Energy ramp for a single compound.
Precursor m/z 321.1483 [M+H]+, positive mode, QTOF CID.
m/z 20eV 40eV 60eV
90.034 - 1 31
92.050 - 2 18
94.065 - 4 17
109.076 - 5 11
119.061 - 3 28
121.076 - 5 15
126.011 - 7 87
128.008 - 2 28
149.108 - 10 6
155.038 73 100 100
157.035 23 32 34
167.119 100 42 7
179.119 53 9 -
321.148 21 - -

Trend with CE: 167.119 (C9H15N2O+) dominant early, 155.038 (C7H8ClN2+) dominant late.
Give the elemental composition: C16H21ClN4O
Structure, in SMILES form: Cc1ccnc(NCC2CCOC2c2cnn(CC)c2)c1Cl
